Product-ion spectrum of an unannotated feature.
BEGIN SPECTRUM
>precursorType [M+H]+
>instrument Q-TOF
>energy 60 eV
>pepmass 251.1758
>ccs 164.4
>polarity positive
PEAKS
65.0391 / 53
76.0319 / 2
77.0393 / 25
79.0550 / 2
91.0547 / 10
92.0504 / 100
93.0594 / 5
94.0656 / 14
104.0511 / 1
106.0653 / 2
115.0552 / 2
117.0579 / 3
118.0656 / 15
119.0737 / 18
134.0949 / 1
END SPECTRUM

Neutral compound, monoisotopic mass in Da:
250.1681
What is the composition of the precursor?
C14H23N2O2+
Fragment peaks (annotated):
119.0737 C8H9N+; 118.0656 C8H8N+; 94.0656 C6H8N+; 92.0504 C6H6N+; 77.0393 C6H5+
Note: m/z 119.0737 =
C8H9N+
Single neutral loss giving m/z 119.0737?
C6H14NO2
Which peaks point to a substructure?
77.0393 = phenyl
From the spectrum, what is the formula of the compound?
C14H22N2O2
Index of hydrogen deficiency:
5
Present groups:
amide, alcohol, aniline nitrogen, benzene ring
Deduced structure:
OCC(CC)NC(=O)c1cccc(NC(C)C)c1
